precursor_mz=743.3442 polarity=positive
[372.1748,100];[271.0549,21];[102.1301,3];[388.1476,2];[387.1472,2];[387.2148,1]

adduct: [2M+H]+
formula: C20H25N3O2S
smiles: CCCN(C(=O)c1ccccc1NC(=O)c1scnc1C1CC1)C(C)C
instrument: Bruker timsTOF Pro 2
collision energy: 20 eV
ccs: 259.7
